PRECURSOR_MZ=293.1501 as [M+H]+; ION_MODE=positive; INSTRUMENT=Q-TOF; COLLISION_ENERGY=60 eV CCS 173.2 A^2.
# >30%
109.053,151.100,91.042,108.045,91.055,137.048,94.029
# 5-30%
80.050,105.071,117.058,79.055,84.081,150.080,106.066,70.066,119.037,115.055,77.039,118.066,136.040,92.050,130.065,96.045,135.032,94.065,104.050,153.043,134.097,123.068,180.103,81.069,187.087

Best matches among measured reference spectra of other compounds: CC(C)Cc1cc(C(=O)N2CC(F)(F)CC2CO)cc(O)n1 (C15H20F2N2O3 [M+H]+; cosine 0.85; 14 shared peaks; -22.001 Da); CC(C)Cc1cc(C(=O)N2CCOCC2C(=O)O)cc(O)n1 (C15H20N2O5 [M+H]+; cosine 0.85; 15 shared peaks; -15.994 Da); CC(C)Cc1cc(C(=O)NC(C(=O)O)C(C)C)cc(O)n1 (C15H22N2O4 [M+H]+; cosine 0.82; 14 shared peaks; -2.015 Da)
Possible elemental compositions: C15H26ClFS (+0.2 ppm), C15H20N2O4 (+1.8 ppm), C8H17F5N6 (-2.3 ppm), C18H19F3 (-3.6 ppm), C13H25FN2S2 (-5.1 ppm); 23 CHNOPSFCl formulas within 10 ppm
Formula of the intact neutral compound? C15H20N2O4
Characteristic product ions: 70.066 = pyrrolinium (proline/pyrrolidine immonium)
Rings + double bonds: 7
What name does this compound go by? (2S)-1-[2-hydroxy-6-(2-methylpropyl)pyridine-4-carbonyl]pyrrolidine-2-carboxylic acid
Annotation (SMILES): CC(C)Cc1cc(C(=O)N2CCCC2C(=O)O)cc(O)n1
